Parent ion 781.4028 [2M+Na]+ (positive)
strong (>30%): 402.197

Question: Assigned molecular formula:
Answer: C20H27F2N3O2
Question: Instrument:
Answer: Bruker timsTOF Pro 2
Question: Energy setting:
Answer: 20/40/60 eV combined
Question: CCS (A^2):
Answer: 284.9
